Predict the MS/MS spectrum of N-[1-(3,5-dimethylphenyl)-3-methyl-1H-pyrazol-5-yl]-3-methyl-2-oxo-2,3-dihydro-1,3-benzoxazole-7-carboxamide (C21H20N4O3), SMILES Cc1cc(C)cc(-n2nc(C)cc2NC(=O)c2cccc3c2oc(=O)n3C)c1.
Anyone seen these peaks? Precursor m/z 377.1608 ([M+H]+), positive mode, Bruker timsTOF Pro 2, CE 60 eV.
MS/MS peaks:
120.0449 / 100 C7H6NO+; 176.0351 / 72 C9H6NO3+; 148.0399 / 22 C8H6NO2+; 92.0502 / 11 C6H6N+; 93.0341 / 5; 161.0115 / 2
